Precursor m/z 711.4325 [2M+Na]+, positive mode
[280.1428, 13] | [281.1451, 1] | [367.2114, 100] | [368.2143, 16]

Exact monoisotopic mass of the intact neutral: 344.2212. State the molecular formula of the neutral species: C19H28N4O2. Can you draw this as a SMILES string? CCn1nc(CN2CCCC(O)(CC(=O)N(C)C)C2)c2ccccc21. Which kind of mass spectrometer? Bruker timsTOF Pro 2. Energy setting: 20/40/60 eV combined. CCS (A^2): 263.4.
